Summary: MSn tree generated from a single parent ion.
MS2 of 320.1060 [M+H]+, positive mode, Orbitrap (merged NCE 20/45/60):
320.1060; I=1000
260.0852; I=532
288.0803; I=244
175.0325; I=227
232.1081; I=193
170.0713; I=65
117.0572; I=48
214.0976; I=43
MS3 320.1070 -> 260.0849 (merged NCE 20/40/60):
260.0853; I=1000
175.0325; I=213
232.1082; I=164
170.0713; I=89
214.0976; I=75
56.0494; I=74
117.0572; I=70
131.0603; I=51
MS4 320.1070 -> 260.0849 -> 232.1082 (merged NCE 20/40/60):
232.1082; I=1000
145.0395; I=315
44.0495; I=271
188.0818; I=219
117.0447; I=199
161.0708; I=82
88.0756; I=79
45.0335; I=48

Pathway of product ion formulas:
C15H18N3O3S+ -(C2H4O2)-> C13H14N3OS+
Formula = C15H17N3O3S
Smiles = COC(=O)CSc1nc(N2CCOCC2)c2ccccc2n1
